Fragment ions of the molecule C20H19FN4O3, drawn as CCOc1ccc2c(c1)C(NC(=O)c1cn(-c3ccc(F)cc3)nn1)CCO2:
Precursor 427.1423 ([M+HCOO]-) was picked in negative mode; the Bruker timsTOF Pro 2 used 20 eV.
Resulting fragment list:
[134.0415, 6.4], [162.0471, 6.1], [176.0392, 5.1], [353.1301, 33.1], [381.1358, 100.0]
CCS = 202.4
